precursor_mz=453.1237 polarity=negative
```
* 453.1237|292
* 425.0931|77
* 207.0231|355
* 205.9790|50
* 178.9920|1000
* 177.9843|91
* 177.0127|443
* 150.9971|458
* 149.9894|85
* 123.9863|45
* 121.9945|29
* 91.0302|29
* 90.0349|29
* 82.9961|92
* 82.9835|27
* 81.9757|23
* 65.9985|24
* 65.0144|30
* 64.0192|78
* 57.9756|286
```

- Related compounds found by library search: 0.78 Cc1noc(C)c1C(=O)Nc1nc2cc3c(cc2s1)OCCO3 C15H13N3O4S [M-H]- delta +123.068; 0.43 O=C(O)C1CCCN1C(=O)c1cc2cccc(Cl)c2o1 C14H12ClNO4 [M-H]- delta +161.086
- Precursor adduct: [M-H]-
- Which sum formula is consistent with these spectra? C22H22N4O5S
- Moieties: amide, benzene ring, pyridine, piperidine, thiazole
- Can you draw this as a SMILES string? Cn1ccc(C(=O)N2CCCCC2C(=O)Nc2nc3cc4c(cc3s2)OCCO4)cc1=O
- Instrument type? Orbitrap ID-X, MSn scans merged into one pseudo-MS2
- Which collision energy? stepped or merged NCE 20/40/45/60
